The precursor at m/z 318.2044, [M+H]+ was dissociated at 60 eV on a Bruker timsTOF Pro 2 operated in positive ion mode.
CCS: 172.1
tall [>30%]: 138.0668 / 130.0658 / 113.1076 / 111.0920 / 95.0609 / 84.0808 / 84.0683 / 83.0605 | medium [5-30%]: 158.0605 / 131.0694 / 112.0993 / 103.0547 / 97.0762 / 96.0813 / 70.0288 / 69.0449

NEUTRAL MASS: 317.1964
FRAGMENTS: 138.0668 C6H8N3O+; 113.1076 C6H13N2+; 95.0609 C5H7N2+; 84.0808 C5H10N+; 84.0683 C4H8N2+
FORMULA: C15H23N7O
GROUPS: tertiary amine, urea, piperazine, imidazole, pyrazole
SMILES: CCN1CCN(C(=O)NCCn2cccn2)CC1c1ncc[nH]1
